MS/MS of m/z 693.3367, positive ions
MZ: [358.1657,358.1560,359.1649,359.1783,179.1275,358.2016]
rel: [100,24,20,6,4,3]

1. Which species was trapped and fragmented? [2M+Na]+
2. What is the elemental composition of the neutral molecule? C19H21N5O
3. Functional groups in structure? amide, benzene ring, indole, piperidine
4. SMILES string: Cc1[nH]c2ccccc2c1C(=O)N1CCC(Nc2cccnn2)CC1
5. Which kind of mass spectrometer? Bruker timsTOF Pro 2
6. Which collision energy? 40 eV
